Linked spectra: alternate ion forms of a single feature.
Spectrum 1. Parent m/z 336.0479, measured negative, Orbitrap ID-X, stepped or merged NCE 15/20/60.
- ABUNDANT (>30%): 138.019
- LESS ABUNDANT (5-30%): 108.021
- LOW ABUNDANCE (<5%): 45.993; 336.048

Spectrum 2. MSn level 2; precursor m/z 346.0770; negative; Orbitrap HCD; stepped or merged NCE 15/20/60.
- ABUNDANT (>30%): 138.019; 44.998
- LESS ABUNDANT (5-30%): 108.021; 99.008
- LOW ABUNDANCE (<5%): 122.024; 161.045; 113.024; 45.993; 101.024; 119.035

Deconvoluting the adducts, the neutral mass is 301.0785 from 336.0479 as [M+Cl]-; 301.0788 from 346.0770 as [M+HCOO]-.
Question: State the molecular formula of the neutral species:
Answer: C12H15NO8
Question: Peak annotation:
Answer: from the [M+Cl]- precursor, 138.019 C6H4NO3-
Question: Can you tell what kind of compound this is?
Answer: Carbohydrates and carbohydrate conjugates
Question: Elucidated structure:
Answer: O=[N+]([O-])c1ccccc1OC1OC(CO)C(O)C(O)C1O
